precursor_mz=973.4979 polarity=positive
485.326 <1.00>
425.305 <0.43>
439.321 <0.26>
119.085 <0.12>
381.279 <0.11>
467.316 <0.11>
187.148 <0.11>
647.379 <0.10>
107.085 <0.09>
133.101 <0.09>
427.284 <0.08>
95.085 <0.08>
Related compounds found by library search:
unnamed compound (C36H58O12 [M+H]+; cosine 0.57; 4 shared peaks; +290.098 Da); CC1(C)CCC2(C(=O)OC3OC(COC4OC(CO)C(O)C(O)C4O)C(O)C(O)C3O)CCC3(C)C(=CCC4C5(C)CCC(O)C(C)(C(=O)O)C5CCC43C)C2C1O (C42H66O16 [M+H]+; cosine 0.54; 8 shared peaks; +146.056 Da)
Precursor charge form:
[M+H]+
Exact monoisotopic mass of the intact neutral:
972.4930
What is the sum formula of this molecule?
C48H76O20
Assigned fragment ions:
647.379 C36H55O10+, 485.326 C30H45O5+, 467.316 C30H43O4+, 439.321 C29H43O3+
What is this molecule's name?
Isochiisanoside
Top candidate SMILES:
C=C(C)C1CCC2(C(=O)OC3OC(COC4OC(CO)C(OC5OC(C)C(O)C(O)C5O)C(O)C4O)C(O)C(O)C3O)CCC3(C)C(CC(O)C4C5(C)C(CC(=O)O)OC(C)(C)C5CCC43C)C12
Which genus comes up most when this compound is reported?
Eleutherococcus
Which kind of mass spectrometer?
Orbitrap ID-X, MSn scans merged into one pseudo-MS2
Collision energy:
merged NCE 15/20/40/60
